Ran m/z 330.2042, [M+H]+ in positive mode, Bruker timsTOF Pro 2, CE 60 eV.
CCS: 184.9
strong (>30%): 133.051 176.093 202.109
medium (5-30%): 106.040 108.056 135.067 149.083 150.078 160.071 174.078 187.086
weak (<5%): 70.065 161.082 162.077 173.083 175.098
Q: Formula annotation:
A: C16H23N7O
Q: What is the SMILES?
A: CC(C(=O)NC1CC1)N1CCN(c2ncnc3c2ncn3C)CC1
